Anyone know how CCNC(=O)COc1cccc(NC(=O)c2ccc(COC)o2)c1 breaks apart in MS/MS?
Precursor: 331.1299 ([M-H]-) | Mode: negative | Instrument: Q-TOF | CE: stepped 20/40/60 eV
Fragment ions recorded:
111.046 15 C6H7O2-
133.041 5 C7H5N2O-
134.025 38 C7H4NO2-
148.040 4 C8H6NO2-
161.072 50 C9H9N2O-
172.040 3 C10H6NO2-
199.027 3 C11H5NO3-
200.035 7 C11H6NO3-
212.035 3 C12H6NO3-
219.078 8 C11H11N2O3-
241.098 4 C14H13N2O2-
244.061 5 C13H10NO4-
245.070 9
246.077 6 C13H12NO4-
273.125 5 C15H17N2O3-
331.130 100 C17H19N2O5-
CCS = 184.0
